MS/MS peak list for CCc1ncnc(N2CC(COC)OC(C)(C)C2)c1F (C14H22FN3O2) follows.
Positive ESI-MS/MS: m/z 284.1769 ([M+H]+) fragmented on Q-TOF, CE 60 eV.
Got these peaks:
>30%	112.0437 127.0583 139.0548 142.0781 154.0783
5-30%	85.0333 125.0515 126.0594 141.0827 155.0873 160.0878 180.0938
